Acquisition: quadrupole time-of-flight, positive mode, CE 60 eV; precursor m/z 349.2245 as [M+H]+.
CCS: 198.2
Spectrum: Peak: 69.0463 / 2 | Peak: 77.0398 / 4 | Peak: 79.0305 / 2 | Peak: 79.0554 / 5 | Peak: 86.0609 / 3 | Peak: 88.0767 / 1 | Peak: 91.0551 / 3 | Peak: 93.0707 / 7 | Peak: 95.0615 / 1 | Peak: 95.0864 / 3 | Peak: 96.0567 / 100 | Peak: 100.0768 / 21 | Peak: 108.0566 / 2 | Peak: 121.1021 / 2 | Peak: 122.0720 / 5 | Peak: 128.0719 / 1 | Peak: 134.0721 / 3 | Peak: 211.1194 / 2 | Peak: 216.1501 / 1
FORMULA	C18H28N4O3
SMILES	O=C(CCC1CCCCC1)Nc1ccn(CC(=O)N2CCOCC2)n1
